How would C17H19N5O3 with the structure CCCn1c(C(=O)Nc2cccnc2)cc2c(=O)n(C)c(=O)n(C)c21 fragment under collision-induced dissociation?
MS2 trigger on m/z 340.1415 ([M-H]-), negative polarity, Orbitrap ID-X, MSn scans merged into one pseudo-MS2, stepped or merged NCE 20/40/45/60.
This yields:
[106.017,6]|[121.041,6]|[134.012,4]|[134.036,23]
[163.039,67]|[178.062,100]|[298.094,9]|[340.141,25]
